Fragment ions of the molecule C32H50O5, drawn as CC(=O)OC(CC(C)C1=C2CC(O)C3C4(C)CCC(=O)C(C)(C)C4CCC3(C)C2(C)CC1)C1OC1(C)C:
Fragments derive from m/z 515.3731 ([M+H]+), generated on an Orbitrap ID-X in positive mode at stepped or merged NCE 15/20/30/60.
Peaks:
over 30%: 81.0696 / 93.0697 / 95.0853 / 97.0646 / 105.0697 / 107.0853 / 109.1010 / 119.0854 / 121.1010 / 133.1011 / 145.1012 / 147.1169 / 151.1118 / 159.1169 / 201.1640 / 219.1748
